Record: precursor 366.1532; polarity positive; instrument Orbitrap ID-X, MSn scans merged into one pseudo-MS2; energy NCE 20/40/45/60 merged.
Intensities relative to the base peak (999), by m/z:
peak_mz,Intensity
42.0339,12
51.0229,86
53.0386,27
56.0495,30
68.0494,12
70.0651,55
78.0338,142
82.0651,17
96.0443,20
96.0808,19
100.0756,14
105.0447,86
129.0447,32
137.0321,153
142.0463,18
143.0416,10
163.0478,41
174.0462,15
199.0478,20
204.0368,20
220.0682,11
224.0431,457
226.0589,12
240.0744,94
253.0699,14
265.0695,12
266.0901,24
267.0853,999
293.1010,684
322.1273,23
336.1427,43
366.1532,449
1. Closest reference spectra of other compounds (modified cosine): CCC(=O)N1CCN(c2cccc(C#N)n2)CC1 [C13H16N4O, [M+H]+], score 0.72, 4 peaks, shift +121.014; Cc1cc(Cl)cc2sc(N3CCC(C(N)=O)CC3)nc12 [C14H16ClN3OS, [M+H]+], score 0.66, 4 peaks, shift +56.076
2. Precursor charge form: [M+H]+
3. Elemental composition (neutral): C17H18F3N5O
4. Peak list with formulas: 293.1010 C14H12F3N4+, 267.0853 C12H10F3N4+, 224.0431 C10H5F3N3+
5. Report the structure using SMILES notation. FC(F)(F)c1cc(N2CCN(C3COC3)CC2)nc(-c2cccnc2)n1
